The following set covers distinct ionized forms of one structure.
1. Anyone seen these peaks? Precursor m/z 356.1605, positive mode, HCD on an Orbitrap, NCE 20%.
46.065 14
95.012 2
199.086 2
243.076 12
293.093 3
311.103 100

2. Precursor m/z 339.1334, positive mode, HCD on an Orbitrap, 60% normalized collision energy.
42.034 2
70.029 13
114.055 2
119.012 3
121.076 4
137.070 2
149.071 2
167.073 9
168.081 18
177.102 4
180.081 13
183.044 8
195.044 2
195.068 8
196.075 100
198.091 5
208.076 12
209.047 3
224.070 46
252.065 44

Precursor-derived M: 338.1267 from 356.1605 as [M+NH4]+; 338.1261 from 339.1334 as [M+H]+.
FORMULA	C19H18N2O4
FRAGMENTS	from the [M+H]+ precursor, 252.065 C15H10NO3+; 224.070 C14H10NO2+; 196.075 C13H10NO+; 168.081 C12H10N+; 70.029 C3H4NO+
SMILES	CN1C(=O)c2ccccc2Oc2ccc(C(=O)N3CCOCC3)cc21
